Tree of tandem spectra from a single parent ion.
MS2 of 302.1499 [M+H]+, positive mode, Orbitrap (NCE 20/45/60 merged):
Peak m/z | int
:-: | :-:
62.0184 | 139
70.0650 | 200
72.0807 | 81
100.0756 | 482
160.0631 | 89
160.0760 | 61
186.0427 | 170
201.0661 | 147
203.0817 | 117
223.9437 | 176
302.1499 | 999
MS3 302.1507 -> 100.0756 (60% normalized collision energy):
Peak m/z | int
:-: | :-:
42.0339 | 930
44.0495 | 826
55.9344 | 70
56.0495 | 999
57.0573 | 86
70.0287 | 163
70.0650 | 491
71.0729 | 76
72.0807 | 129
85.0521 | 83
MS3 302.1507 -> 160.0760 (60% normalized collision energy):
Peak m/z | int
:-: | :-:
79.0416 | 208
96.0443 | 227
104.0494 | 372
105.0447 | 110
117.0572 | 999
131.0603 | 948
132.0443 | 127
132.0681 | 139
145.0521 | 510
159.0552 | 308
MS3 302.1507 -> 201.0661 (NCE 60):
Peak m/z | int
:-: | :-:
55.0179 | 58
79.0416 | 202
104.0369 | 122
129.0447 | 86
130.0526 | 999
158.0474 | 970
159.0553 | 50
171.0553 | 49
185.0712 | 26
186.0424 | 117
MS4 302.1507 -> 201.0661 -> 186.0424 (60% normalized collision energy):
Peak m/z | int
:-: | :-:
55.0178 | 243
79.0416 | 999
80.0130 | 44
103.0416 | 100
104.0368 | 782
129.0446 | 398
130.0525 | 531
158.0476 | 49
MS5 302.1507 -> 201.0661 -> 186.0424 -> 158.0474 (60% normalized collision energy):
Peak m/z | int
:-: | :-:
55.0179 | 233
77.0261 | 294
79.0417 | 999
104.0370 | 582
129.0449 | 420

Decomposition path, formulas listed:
C16H20N3O3+ -(C11H10N2O2)-> C5H10NO+
C16H20N3O3+ -(C6H10N2O2)-> C10H10NO+
C16H20N3O3+ -(C5H11NO)-> C11H9N2O2+ -(CH3)-> C10H6N2O2+ -(CO)-> C9H6N2O+
formula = C16H19N3O3
smiles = COc1ccc(NC(=O)C2CN(C)CCO2)c2cccnc12
